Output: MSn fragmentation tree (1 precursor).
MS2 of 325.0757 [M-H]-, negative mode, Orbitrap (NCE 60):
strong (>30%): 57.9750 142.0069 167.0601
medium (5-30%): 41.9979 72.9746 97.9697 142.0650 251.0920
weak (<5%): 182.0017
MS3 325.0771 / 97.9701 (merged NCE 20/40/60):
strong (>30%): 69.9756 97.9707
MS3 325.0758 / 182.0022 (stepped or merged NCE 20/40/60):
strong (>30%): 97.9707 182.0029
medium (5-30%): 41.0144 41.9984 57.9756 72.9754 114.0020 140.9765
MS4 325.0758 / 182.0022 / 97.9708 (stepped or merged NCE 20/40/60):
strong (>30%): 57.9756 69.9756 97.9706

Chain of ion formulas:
C16H13N4O2S-, minus C10H9N gives C6H4N3O2S-
Assigned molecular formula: C16H14N4O2S. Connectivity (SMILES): Cc1n[nH]c(SCC(=O)Nc2ccc3ccccc3c2)nc1=O.
